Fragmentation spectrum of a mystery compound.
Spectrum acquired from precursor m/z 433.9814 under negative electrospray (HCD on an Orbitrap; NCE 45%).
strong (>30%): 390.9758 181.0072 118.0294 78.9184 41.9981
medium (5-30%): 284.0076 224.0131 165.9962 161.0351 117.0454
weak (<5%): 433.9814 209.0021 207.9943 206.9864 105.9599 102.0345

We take [M-H]-, so the intact neutral weighs 433.9814 + 1.0073 = 434.9887 Da.
Allowing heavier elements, C17H14BrN3O4S fits at -0.4 ppm (RDBE 12).
MS2 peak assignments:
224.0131 C8H6N3O3S-, loss of C9H7BrO
209.0021 C8H5N2O3S-, loss of C9H8BrNO
181.0072 C7H5N2O2S-, loss of C10H8BrNO2
165.9962 C7H4NO2S-, loss of C10H9BrN2O2
117.0454 C7H5N2-, loss of C10H8BrNO4S
78.9184 Br-, loss of C17H13N3O4S; bromide
41.9981 CNO-, loss of C16H13BrN2O3S; cyanate
Fragmentation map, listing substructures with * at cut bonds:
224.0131 *NS(=O)(=O)c1cccc(-c2nnco2)c1
209.0021 *S(=O)(=O)c1cccc(-c2nnco2)c1
The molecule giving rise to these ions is Cc1cc(Br)ccc1CC(=O)NS(=O)(=O)c1cccc(-c2nnco2)c1 (C17H14BrN3O4S).
